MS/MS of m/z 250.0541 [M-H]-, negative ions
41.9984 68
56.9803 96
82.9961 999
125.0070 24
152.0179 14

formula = C12H13NO3S
precursor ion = C12H12NO3S-
rdbe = 7
groups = carboxylic acid; amide; pyrrolidine; thiophene
smiles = O=C(O)C1CC2CCC1N2C(=O)c1ccsc1
instrument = Orbitrap ID-X
collision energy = NCE 60
